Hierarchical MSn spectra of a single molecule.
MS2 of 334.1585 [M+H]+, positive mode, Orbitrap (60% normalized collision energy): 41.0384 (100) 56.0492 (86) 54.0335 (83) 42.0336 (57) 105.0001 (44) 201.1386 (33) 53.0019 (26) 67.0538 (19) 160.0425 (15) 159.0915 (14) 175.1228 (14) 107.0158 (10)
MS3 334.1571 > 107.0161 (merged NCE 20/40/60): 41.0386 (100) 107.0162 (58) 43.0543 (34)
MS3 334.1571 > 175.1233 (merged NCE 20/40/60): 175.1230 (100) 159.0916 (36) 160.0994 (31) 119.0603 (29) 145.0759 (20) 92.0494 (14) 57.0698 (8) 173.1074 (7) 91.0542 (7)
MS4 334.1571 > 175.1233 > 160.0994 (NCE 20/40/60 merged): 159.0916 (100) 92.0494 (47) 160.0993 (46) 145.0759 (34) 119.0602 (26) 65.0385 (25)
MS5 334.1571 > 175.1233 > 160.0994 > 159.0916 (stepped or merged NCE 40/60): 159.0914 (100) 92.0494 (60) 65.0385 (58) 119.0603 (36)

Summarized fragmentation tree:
C17H24N3O2S+ -(C14H17N3)-> C3H7O2S+
C17H24N3O2S+ -(C6H9NO2S)-> C11H15N2+ -(CH3)-> C10H12N2+ -(H)-> C10H11N2+
Molecular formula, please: C17H23N3O2S. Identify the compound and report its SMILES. CC(C)(C)c1nc2ccccc2n1C1CN(S(=O)(=O)C2CC2)C1.
